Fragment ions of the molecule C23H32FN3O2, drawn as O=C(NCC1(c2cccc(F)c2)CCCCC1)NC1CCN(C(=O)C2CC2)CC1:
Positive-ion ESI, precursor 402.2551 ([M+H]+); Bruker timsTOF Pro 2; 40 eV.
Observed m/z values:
mz,intensity
84.081,64
101.107,14
109.045,54
110.061,15
123.061,24
127.087,27
152.108,100
169.135,32
Ion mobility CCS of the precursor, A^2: 194.1
